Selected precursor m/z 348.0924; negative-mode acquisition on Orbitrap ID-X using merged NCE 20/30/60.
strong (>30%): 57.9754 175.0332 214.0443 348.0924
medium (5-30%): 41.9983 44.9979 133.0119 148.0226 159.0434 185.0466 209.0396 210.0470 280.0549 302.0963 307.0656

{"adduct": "[M-H]-", "neutral_mass": "349.0997", "diagnostic_ions": "41.9983 = cyanate", "formula": "C18H15N5OS", "rdbe": "14", "name": "N-({2-METHYL-6-PHENYLIMIDAZO[2,1-B][1,3,4]THIADIAZOL-5-YL}METHYL)PYRIDINE-3-CARBOXAMIDE", "smiles": "Cc1nn2c(CNC(=O)c3cccnc3)c(-c3ccccc3)nc2s1"}
